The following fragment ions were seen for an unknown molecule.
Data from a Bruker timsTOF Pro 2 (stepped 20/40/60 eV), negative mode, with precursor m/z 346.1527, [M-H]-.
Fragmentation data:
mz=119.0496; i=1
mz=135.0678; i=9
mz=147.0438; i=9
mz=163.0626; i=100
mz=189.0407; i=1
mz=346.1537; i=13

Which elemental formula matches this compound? C16H21N5O4
Any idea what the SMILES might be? O=C(NCc1nc(-c2ccco2)n[nH]1)NC1CC(O)C12CCOCC2
